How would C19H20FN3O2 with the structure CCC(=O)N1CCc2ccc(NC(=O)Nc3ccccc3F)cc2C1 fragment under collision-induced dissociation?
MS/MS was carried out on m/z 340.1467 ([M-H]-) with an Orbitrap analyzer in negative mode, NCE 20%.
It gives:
(110.041 100),(203.119 40),(229.098 18)
